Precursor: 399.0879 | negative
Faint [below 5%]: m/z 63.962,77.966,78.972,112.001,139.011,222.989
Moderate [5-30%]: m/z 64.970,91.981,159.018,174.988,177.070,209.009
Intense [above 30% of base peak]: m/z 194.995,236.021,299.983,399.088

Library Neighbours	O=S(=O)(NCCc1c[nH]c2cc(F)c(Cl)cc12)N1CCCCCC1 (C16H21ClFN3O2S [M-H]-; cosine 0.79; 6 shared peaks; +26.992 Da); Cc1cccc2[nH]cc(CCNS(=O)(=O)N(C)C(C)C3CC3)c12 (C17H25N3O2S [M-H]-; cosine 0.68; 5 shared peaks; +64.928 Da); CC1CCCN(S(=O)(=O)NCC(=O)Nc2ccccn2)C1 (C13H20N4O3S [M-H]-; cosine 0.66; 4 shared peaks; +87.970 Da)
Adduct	[M-H]-
Formula	C14H20ClF3N4O2S
Fragments	299.983 C8H6ClF3N3O2S-, 236.021 C8H6ClF3N3-, 194.995 C6H3ClF3N2-
Smiles	O=S(=O)(NCCNc1ncc(C(F)(F)F)cc1Cl)N1CCCCCC1
Name	N-(2-{[3-chloro-5-(trifluoromethyl)pyridin-2-yl]amino}ethyl)azepane-1-sulfonamide
Instrument	Bruker timsTOF Pro 2
Collision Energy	stepped 20/40/60 eV
Ccs	183.1
